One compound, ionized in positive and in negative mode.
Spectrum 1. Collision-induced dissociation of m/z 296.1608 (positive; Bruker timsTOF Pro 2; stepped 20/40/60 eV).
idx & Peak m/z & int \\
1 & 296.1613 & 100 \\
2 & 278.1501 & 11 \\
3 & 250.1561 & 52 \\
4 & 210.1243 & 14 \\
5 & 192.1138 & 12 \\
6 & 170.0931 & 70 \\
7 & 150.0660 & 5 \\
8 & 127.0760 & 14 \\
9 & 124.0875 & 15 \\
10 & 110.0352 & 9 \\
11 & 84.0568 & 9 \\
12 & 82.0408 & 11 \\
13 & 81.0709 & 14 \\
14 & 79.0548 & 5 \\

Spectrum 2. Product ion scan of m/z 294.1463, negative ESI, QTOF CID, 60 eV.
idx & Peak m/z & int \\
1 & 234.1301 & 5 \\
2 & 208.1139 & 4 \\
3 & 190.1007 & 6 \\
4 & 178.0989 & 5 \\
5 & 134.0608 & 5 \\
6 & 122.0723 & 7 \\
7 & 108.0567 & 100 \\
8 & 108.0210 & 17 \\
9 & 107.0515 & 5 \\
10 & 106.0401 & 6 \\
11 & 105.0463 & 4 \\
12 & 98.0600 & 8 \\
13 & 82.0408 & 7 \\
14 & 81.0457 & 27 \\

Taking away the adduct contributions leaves 295.1535 from 296.1608 as [M+H]+, 295.1536 from 294.1463 as [M-H]-.
Formula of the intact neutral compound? C14H21N3O4
Annotated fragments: from the [M+H]+ precursor, 250.1561 C13H20N3O2+, 210.1243 C10H16N3O2+, 170.0931 C7H12N3O2+, 124.0875 C6H10N3+, 81.0709 C6H9+
Structure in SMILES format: O1CCC(C(=O)Nc2cnn(C(C)(C)C(=O)O)c2)CC1C
Name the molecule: 2-methyl-2-[4-(2-methyloxane-4-amido)-1H-pyrazol-1-yl]propanoic acid
